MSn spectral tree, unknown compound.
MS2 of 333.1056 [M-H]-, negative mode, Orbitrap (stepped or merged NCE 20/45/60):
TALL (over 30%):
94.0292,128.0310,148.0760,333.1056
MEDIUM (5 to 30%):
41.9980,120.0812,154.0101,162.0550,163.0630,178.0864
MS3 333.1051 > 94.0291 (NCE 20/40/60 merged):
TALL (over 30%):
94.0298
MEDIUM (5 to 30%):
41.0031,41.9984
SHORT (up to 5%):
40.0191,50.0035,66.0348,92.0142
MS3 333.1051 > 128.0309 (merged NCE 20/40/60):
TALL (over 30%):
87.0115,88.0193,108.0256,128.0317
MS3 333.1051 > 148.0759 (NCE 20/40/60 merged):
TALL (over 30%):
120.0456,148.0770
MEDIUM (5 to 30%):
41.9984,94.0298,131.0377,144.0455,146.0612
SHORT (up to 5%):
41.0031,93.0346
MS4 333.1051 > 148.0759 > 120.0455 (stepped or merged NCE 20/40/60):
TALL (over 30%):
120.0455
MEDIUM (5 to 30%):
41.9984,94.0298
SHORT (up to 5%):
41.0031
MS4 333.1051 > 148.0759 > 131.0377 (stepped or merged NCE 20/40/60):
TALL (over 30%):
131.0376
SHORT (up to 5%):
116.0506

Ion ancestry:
C17H15F2N2O3- -(C12H11F2NO2)-> C5H4NO-
C17H15F2N2O3- -(C11H11NO3)-> C6H4F2N-
C17H15F2N2O3- -(C8H5F2NO2)-> C9H10NO- -(C2H4)-> C7H6NO-
C17H15F2N2O3- -(C8H5F2NO2)-> C9H10NO- -(CH5)-> C8H5NO-
formula: C17H16F2N2O3
smiles: COc1cc(=O)n2c(c1C(=O)Nc1cc(F)cc(F)c1)CCCC2
